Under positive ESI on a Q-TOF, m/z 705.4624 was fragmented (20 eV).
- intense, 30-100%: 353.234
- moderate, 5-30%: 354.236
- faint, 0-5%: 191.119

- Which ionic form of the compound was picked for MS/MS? [2M+H]+
- Formula: C21H28N4O
- Functional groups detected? amide; aniline nitrogen; benzene ring; pyrazole
- Report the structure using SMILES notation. CCC(C)n1ncc(C(=O)N2CCN(C)c3ccccc3C2)c1C1CC1
